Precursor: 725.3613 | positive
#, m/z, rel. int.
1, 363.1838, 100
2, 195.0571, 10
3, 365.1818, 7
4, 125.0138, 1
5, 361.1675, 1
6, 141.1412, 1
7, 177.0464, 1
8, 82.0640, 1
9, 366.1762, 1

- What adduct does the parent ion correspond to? [2M+H]+
- What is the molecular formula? C20H27ClN2O2
- Any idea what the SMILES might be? C(=O)(N1CCCC2(CCNC2)C1)C1(c2ccc(Cl)cc2)CCOCC1
- MS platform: Bruker timsTOF Pro 2
- Collision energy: stepped 20/40/60 eV
- CCS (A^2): 265.4
